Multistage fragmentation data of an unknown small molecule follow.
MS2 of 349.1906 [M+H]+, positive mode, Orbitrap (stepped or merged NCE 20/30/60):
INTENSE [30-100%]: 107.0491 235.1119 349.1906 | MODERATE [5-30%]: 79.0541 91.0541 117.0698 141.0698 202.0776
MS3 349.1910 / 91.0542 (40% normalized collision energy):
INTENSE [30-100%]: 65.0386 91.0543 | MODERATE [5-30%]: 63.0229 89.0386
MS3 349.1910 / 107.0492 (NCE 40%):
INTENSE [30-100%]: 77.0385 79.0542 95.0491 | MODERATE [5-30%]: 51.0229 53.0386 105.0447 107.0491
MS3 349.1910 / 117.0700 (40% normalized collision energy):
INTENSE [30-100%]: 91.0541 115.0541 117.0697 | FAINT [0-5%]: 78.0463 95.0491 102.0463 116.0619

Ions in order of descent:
C22H25N2O2+, minus C15H18N2O2 gives C7H7+
C22H25N2O2+, minus C15H18N2O gives C7H7O+
C22H25N2O2+, minus C13H16N2O2 gives C9H9+
{"formula": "C22H24N2O2", "smiles": "CN(CCC=C1c2ccccc2COc2ccccc21)C1CCNC1=O"}
